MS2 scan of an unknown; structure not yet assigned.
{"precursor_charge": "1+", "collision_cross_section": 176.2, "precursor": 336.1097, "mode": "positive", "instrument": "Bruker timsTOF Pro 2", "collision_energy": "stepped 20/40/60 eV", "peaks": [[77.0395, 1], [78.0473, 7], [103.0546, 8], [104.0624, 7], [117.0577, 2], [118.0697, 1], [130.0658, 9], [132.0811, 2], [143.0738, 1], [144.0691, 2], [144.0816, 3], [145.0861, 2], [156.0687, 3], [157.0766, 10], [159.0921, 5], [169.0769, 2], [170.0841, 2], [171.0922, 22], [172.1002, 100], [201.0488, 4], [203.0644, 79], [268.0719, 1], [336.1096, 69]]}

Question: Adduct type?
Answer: [M+H]+
Question: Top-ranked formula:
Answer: C15H15F2N5S
Question: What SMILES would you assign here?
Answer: Cc1cc(-n2ccnc2)ccc1CSc1nnc(C(F)F)n1C
